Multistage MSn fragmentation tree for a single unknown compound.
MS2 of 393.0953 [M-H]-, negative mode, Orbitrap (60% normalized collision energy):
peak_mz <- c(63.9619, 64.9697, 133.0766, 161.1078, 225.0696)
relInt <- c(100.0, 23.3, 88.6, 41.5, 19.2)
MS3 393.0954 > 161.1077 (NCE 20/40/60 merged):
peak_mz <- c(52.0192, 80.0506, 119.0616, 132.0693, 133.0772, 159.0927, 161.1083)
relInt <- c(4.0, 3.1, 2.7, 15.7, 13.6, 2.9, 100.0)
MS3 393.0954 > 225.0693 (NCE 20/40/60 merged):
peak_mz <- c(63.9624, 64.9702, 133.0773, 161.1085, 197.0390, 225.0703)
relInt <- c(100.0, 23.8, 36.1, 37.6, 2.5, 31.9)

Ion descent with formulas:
C18H21N2O4S2- -(C8H8O4S2)-> C10H13N2-
C18H21N2O4S2- -(C8H8O2S)-> C10H13N2O2S-
Molecular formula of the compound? C18H22N2O4S2. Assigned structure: Cc1ccc(N2CCCS2(=O)=O)cc1NS(=O)(=O)CCc1ccccc1.
